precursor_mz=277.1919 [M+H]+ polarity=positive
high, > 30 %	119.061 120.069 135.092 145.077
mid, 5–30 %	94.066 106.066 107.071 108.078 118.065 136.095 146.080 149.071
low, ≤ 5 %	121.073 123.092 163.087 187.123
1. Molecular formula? C16H24N2O2
2. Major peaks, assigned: 149.071 C8H9N2O+; 145.077 C9H9N2+; 135.092 C8H11N2+; 120.069 C7H8N2+; 119.061 C7H7N2+; 118.065 C8H8N+; 106.066 C7H8N+; 94.066 C6H8N+
3. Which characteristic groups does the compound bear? amide, aniline nitrogen, benzene ring
4. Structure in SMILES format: CCOCC(=O)Nc1ccccc1N(C)C1CCCC1
5. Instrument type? Bruker timsTOF Pro 2
6. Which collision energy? 40 eV
7. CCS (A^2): 166.2
